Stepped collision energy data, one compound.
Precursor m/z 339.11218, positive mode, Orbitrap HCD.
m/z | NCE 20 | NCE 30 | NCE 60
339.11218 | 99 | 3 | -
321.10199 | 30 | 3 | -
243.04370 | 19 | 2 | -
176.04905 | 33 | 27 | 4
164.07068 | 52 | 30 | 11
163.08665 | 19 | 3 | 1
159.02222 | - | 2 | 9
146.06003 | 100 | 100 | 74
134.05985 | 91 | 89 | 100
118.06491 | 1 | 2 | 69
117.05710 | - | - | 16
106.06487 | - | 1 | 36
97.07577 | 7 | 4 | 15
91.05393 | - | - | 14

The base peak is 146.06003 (C9H8NO+) when the collision energy is low and 134.05985 (C8H8NO+) when it is high.
Adduct	[M+H]+
Fragments	321.10199 C14H17N4O3S+, 243.04370 C9H11N2O4S+, 176.04905 C5H10N3O2S+, 164.07068 C9H10NO2+, 163.08665 C9H11N2O+, 146.06003 C9H8NO+, 134.05985 C8H8NO+, 118.06491 C8H8N+
Formula	C14H18N4O4S
Smiles	Cc1cnn(C)c1S(=O)(=O)NCC(Cc1ccccn1)C(=O)O
